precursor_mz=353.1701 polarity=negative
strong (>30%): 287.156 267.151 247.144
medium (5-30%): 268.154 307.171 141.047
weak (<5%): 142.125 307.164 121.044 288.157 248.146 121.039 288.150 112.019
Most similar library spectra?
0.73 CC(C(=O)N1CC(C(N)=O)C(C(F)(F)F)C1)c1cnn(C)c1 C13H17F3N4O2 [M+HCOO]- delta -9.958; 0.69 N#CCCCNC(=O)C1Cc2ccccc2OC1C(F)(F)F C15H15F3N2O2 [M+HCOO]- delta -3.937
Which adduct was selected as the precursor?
[M+HCOO]-
What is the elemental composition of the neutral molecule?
C14H23F3N2O2
Parent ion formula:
C15H24F3N2O4-
Main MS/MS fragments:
287.156 C14H21F2N2O2-, 267.151 C14H20FN2O2-, 247.144 C14H19N2O2-
Rings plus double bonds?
3
Structure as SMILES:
CC(CC(=O)N1CC(C(N)=O)C(C(F)(F)F)C1)C(C)(C)C
Molecule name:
(3S,4S)-4-(trifluoromethyl)-1-(3,4,4-trimethylpentanoyl)pyrrolidine-3-carboxamide
Instrument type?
Bruker timsTOF Pro 2
CE:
20 eV
Collision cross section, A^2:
178.7
